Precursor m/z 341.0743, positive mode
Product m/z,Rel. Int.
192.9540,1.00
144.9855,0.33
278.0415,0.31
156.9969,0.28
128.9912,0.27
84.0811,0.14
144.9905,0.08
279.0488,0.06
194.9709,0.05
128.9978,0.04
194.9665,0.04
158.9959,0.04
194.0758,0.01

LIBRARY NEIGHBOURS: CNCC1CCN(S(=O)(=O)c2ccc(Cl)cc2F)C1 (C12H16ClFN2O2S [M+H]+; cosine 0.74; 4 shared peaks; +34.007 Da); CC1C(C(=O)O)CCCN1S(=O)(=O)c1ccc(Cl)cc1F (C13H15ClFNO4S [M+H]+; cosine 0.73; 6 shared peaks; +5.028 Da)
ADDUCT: [M+NH4]+
CANDIDATE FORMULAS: C12H15ClFNO4S (+3.2 ppm), C9H17F3NO2PS2 (+4.4 ppm), C9H15ClN5O2PS (+10.0 ppm); 86 CHNOPSFCl formulas within 10 ppm
FORMULA: C12H15ClFNO4S
SMILES: O=S(=O)(NC(C(=O)O)C(C)(C)C)c1ccc(F)cc1Cl
INSTRUMENT: Bruker timsTOF Pro 2
COLLISION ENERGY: 40 eV
CCS: 173.7
